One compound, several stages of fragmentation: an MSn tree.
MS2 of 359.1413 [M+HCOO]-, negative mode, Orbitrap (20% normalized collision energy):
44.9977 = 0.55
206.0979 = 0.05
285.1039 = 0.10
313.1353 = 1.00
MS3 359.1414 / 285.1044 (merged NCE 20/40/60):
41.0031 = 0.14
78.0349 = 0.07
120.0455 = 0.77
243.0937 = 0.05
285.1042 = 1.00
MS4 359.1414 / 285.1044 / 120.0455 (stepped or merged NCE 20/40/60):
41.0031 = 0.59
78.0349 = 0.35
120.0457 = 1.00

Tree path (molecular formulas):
C19H20FN2O4-, minus C3H6O2 gives C16H14FN2O2-, minus C9H8FNO gives C7H6NO-
Formula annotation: C18H19FN2O2. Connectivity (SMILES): Cc1ccc(CNC(=O)C2CCOC2c2ccncc2)cc1F.
